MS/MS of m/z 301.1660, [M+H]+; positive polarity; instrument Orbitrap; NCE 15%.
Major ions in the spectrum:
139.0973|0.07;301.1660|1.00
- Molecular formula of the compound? C16H20N4O2
- Which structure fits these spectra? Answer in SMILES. COc1ccccc1CCC(=O)N1CCn2c(C)nnc2C1
